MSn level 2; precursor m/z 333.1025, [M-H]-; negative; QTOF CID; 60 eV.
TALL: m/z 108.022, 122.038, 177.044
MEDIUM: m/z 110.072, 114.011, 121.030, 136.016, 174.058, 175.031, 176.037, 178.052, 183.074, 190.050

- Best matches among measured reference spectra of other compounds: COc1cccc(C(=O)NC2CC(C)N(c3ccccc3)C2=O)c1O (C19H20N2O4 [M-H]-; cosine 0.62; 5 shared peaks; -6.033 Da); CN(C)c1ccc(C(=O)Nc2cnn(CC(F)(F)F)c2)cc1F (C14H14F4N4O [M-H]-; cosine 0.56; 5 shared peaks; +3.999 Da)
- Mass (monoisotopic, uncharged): 334.1100
- Possible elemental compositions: C11H23FO8S (0.0 ppm), C15H18N4O3S (-0.6 ppm), C12H16F6N2O2 (-5.4 ppm), C14H23ClN2O3S (-6.0 ppm), C22H19ClO (-8.0 ppm); 76 CHNOPSFCl formulas within 10 ppm
- Deduce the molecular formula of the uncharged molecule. C15H18N4O3S
- Precursor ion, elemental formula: C15H17N4O3S-
- Proposed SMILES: COc1cccc(C(=O)N2CCN(c3nnc(C)s3)CC2)c1O
